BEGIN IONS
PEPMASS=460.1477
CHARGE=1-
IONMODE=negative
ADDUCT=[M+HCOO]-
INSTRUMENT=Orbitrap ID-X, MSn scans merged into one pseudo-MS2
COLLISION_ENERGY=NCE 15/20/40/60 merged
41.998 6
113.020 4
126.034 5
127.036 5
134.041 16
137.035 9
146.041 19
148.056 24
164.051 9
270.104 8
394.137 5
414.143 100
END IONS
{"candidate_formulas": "C12H26F5N5OS2 (-1.0 ppm), C22H20F3N3O2 (-3.0 ppm), C15H20F3N9S (-4.7 ppm); 74 CHNOPSFCl formulas within 5 ppm", "formula": "C22H20F3N3O2", "precursor_ion": "C23H21F3N3O4-", "fragments": "414.143 C22H19F3N3O2-, 148.056 C9H7FN-, 146.041 C9H5FN-, 137.035 C6H5N2O2-, 134.041 C8H5FN-", "smiles": "O=C(Cc1c[nH]c2ccc(F)cc12)NC1CCCN(Cc2ccc(F)cc2F)C1=O"}
